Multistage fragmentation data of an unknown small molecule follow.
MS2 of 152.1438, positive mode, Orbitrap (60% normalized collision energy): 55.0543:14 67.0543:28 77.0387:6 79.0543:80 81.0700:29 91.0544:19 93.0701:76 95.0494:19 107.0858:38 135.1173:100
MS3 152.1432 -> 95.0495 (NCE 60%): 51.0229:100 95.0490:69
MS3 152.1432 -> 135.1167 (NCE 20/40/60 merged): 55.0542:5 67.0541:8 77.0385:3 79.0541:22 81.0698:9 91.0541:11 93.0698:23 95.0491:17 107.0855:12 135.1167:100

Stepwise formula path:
C10H18N+ -(H3N)-> C10H15+
Precursor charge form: [M+H]+
From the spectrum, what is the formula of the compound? C10H17N
Class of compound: Amines
Structure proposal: NC12CC3CC(CC(C3)C1)C2
Record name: amantadine
